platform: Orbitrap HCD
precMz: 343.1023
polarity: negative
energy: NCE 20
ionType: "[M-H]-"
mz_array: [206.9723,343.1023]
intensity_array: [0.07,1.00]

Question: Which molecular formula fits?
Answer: C14H15F3N4O3
